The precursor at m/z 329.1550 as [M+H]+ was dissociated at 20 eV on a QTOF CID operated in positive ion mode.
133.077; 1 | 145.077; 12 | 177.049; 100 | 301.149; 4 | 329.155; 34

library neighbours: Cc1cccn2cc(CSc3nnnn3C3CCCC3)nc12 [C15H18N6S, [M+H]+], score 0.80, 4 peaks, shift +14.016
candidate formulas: C20H21FO3 (+0.8 ppm), C10H19F3N6O3 (+2.0 ppm), C16H20N6S (+2.2 ppm), C13H26FO6P (+8.0 ppm), C13H16N10O (-9.5 ppm); 49 CHNOPSFCl formulas within 10 ppm
formula: C16H20N6S
smiles: Cc1cccn2cc(CSc3nnnn3C3CCCCC3)nc12
